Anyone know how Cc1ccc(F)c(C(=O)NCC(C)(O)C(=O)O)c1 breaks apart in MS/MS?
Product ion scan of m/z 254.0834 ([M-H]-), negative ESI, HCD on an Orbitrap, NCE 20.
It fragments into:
Strong (30-100%): [254.0828 [C12H13FNO4-]]
Medium (5-30%): [146.0606 [C9H8NO-]	188.0711 [C11H10NO2-]	208.0774 [C11H11FNO2-]]
Weak (0-5%): [41.9981 [CNO-]	44.9977 [CHO2-]	152.0511	178.0504	190.0868 [C11H12NO2-]	216.0660 [C12H10NO3-]]
